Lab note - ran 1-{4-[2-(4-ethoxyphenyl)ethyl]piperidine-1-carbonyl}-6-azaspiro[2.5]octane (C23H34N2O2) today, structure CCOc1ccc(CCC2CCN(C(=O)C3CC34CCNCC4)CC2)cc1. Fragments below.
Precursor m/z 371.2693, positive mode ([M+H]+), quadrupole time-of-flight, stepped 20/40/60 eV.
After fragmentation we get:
• 81.070 <8> <C6H9+>
• 107.050 <12> <C7H7O+>
• 109.065 <9> <C7H9O+>
• 110.097 <4> <C7H12N+>
• 135.081 <11> <C9H11O+>
• 138.092 <8> <C8H12NO+>
• 161.096 <5> <C11H13O+>
• 234.186 <45> <C15H24NO+>
• 342.243 <16> <C22H32NO2+>
• 371.271 <100> <C23H35N2O2+>
